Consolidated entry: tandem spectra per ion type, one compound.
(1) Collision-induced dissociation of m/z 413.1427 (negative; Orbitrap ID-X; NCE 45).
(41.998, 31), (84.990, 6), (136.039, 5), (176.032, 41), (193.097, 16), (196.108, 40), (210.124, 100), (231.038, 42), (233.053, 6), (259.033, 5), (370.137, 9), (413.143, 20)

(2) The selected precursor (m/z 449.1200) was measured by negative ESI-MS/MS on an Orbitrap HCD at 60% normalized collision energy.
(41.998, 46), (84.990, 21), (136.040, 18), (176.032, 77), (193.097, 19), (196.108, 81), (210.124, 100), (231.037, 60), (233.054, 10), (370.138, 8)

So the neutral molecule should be 414.1500 from 413.1427 as [M-H]-; 414.1506 from 449.1200 as [M+Cl]-.
1. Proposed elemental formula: C18H21F3N4O4
2. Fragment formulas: from the [M+Cl]- precursor, 370.138 C17H19F3N3O3-, 193.097 C10H13N2O2-, 84.990 CF3O-, 41.998 CNO-
3. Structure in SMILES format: CCN1CCC2(CC1)NC(=O)N(CC(=O)Nc1ccc(OC(F)(F)F)cc1)C2=O
